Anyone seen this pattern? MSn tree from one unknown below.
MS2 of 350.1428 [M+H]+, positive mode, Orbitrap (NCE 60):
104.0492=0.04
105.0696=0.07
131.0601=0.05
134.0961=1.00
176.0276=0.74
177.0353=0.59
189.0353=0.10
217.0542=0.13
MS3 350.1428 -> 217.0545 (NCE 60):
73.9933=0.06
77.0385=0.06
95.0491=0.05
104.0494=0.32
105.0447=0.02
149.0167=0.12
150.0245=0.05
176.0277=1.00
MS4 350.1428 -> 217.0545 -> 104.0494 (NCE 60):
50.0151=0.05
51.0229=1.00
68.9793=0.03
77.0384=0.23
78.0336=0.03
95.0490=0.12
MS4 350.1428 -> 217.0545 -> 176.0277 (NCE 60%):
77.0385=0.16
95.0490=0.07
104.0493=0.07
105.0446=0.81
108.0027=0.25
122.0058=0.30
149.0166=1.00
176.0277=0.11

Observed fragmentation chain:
C19H20N5S+ -(C9H11N)-> C10H9N4S+ -(C3H3N3S)-> C7H6N+
C19H20N5S+ -(C9H11N)-> C10H9N4S+ -(C2H3N)-> C8H6N3S+
formula: C19H19N5S
name: ({5-[(2,4-dimethylanilino)methyl]-4-phenyl-4H-1,2,4-triazol-3-yl}sulfanyl)acetonitrile
smiles: Cc1ccc(NCc2nnc(SCC#N)n2-c2ccccc2)c(C)c1
